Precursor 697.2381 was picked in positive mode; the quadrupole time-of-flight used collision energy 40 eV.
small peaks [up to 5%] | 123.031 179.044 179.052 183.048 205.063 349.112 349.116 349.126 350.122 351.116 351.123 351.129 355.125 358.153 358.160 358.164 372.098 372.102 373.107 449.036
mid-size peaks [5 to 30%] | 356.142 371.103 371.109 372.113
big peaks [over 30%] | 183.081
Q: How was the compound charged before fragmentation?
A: [2M+H]+
Q: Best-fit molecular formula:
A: C17H20N2O4S
Q: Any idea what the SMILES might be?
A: CN(CC(=O)NCc1ccccc1Oc1ccccc1)S(C)(=O)=O
